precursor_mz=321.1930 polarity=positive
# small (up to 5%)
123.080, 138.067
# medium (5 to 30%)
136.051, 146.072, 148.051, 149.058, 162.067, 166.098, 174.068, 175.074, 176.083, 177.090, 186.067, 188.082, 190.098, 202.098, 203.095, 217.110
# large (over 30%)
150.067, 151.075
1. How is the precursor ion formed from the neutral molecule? [M+H]+
2. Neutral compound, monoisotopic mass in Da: 320.1848
3. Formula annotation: C16H24N4O3
4. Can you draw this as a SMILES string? COc1ccc(NC(=O)C(C)C)c(N2CCN(C(C)=O)CC2)n1
5. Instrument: Bruker timsTOF Pro 2
6. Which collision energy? 60 eV
